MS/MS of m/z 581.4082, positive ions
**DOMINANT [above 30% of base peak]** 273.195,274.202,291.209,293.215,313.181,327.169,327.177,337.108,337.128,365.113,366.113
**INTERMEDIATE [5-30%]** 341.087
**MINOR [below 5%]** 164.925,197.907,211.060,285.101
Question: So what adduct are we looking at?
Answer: [2M+H]+
Question: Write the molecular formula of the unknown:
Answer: C17H26N2O2
Question: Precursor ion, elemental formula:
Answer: C34H53N4O4+
Question: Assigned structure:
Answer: Cc1cccc(C(C)CNC(=O)NCC2CCC(O)C2)c1
Question: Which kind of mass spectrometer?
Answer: Bruker timsTOF Pro 2
Question: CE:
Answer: 40 eV
Question: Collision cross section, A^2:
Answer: 242.1
